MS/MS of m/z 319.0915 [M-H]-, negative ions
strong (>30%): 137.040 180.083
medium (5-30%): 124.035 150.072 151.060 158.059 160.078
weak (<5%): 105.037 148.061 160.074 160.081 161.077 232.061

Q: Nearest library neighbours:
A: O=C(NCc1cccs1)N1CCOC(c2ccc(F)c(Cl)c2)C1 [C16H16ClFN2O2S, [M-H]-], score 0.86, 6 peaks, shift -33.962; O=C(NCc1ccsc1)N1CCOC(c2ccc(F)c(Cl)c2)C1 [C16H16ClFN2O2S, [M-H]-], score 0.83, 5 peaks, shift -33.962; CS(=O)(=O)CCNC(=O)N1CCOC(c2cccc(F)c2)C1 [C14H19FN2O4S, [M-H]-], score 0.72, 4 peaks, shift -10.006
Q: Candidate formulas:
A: C8H21FN4O4S2 (-0.2 ppm), C16H17FN2O2S (-2.2 ppm), C11H23ClF2N2S2 (+8.9 ppm), C10H19F3N2O4S (-9.3 ppm), C9H22Cl2N4O4 (-9.5 ppm); 67 CHNOPSFCl formulas within 10 ppm
Q: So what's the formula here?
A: C16H17FN2O2S
Q: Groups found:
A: urea, benzene ring, morpholine, thiophene, aryl fluoride
Q: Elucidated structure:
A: O=C(NCc1cccs1)N1CCOC(c2cccc(F)c2)C1
Q: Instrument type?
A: Bruker timsTOF Pro 2
Q: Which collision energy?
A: 20 eV
Q: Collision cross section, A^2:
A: 176.2
